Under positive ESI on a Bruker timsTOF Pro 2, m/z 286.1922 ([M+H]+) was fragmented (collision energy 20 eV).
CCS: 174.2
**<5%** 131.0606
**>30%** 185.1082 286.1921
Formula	C17H23N3O
Smiles	CC1CN(C2CCN(c3ccc(C#N)cc3)CC2)CCO1
